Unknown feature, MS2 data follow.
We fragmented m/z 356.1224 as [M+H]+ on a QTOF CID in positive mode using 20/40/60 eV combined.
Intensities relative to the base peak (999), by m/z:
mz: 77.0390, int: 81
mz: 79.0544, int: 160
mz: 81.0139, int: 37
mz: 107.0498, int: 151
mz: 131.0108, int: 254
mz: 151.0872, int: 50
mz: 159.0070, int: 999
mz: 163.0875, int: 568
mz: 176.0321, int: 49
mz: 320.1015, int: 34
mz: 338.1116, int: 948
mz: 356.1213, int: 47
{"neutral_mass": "355.1144", "precursor_ion": "C16H17F3N3O3+", "formula": "C16H16F3N3O3", "rdbe": "9", "groups": "amide; alcohol; benzene ring; aryl fluoride", "smiles": "Cc1noc(C2CC(O)C(CNC(=O)c3cc(F)c(F)c(F)c3)C2)n1"}
